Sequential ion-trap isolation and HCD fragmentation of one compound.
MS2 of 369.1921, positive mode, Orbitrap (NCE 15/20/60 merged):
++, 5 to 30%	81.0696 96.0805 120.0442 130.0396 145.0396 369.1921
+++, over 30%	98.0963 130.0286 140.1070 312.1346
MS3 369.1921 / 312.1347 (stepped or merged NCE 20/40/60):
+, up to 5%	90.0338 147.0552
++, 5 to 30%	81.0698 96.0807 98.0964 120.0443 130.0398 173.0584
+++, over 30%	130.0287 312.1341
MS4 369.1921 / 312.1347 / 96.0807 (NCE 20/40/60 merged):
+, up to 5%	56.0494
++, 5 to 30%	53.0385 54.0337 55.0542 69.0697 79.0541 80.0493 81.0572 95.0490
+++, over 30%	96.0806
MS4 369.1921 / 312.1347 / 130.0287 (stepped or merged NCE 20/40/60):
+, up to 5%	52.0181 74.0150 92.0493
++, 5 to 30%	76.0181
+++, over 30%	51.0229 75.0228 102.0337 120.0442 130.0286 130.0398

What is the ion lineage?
C20H25N4O3+, minus C3H7N gives C17H18N3O3+, minus C11H8N2O3 gives C6H10N+
C20H25N4O3+, minus C3H7N gives C17H18N3O3+, minus C9H14N2O2 gives C8H4NO+
ADDUCT	[M+H]+
FORMULA	C20H24N4O3
SMILES	CC(=O)NC(c1nc(-c2ccc(C(=O)NC3CC3)cc2)no1)C1CCCC1
